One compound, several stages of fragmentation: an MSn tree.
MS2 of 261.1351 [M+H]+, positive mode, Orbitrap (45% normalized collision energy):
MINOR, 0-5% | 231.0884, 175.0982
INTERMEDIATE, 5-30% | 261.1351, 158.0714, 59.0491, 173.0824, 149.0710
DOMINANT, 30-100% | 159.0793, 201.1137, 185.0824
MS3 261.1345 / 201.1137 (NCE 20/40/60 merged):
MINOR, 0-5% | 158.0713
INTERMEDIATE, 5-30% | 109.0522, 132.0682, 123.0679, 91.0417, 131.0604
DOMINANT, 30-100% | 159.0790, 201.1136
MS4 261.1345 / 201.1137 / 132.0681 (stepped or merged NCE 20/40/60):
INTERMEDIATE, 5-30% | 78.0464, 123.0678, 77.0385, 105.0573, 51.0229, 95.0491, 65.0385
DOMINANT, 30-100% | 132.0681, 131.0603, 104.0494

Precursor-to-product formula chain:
C13H17N4O2+, minus C2H4O2 gives C11H13N4+, minus C3H5N2 gives C8H8N2+
Formula	C13H16N4O2
Smiles	COC(C)C(=O)NCc1ccnc(-n2ccnc2)c1
